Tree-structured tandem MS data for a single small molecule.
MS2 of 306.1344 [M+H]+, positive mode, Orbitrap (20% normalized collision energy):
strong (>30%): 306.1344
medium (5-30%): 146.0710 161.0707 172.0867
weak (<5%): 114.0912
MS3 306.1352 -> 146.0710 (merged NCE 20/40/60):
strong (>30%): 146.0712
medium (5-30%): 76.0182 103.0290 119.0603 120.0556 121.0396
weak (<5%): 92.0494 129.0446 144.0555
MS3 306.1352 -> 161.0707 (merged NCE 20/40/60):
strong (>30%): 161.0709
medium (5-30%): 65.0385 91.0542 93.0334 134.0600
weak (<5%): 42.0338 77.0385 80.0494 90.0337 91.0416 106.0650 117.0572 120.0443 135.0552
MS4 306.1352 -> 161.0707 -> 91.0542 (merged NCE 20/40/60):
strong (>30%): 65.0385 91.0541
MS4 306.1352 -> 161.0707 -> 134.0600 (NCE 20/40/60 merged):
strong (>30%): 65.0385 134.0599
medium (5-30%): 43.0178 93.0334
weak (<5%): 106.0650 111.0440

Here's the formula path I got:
C17H16N5O+ -(C9H8N2O)-> C8H8N3+
C17H16N5O+ -(C8H7N3)-> C9H9N2O+ -(CHN)-> C8H8NO+
{"formula": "C17H15N5O", "smiles": "N#Cc1ccc(N2CCN(c3nc4ccccc4o3)CC2)nc1"}
